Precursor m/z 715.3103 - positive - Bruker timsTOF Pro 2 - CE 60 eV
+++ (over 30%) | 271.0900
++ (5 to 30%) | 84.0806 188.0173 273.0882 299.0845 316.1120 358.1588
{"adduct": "[2M+H]+", "formula": "C19H23N3O2S", "smiles": "CC(C)N1C(=O)CN(C(=O)c2nc(-c3ccccc3)cs2)CC1(C)C"}
